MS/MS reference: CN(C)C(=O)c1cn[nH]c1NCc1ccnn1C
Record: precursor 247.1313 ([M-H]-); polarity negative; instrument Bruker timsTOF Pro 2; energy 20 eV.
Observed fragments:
- +++ (>30%): 152.0703, 202.0737, 247.1312
- ++ (5-30%): 109.0283, 136.0518, 165.0786
- + (<5%): 174.0780
